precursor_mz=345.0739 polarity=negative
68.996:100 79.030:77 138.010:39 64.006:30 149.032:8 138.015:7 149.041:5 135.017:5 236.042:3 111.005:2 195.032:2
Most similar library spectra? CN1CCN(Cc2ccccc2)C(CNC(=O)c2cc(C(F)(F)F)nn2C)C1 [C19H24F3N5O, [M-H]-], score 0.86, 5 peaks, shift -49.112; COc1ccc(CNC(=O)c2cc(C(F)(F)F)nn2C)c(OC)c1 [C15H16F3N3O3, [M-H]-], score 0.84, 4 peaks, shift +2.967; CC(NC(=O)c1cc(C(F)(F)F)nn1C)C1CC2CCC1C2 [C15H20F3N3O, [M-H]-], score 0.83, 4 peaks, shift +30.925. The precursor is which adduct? [M-H]-. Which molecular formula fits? C14H14ClF3N4O. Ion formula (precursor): C14H13ClF3N4O-. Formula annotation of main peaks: 149.032 C5H4F3N2-, 135.017 C4H2F3N2-, 79.030 C4H3N2-, 68.996 CF3-. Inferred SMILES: CNC(=O)c1ccc(Cl)c(NCc2cc(C(F)(F)F)nn2C)c1. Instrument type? Bruker timsTOF Pro 2. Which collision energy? 60 eV. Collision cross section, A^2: 177.8.
